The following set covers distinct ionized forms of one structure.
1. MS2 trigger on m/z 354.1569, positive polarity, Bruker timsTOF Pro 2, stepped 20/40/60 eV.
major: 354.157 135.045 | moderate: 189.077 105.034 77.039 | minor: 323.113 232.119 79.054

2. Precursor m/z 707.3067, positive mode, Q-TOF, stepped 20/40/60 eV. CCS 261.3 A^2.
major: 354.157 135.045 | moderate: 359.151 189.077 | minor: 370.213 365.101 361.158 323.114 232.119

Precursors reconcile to 353.1496 from 354.1569 as [M+H]+; 353.1497 from 707.3067 as [2M+H]+.
FORMULA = C18H19N5O3
FRAGMENTS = from the [M+H]+ precursor, 189.077 C9H9N4O+; 135.045 C8H7O2+; 105.034 C7H5O+; 79.054 C6H7+; 77.039 C6H5+
SMILES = CN(Cc1ccc2c(c1)OCO2)C(=O)c1cn(C)nc1-c1cnn(C)c1
